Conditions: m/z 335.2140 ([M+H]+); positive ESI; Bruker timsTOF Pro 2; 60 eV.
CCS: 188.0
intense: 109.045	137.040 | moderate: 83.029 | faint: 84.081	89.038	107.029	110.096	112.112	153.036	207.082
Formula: C19H27FN2O2
Smiles: CN1CCCC(CNC(=O)c2ccc(F)c(COCC3CC3)c2)C1
